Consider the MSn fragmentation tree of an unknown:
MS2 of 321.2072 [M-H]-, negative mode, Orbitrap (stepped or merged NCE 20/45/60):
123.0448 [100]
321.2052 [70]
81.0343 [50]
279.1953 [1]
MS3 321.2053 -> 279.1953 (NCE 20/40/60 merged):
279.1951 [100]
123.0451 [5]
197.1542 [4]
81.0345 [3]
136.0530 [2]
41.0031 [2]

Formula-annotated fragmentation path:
C19H29O4- -(C2H2O)-> C17H27O3-
{"formula": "C19H30O4", "class": "Lipids and lipid-like molecules > Fatty Acyls > Fatty alcohols", "name": "1-(3,5-dihydroxyphenyl)-12-hydroxytridecan-2-one", "smiles": "CC(O)CCCCCCCCCC(=O)Cc1cc(O)cc(O)c1"}
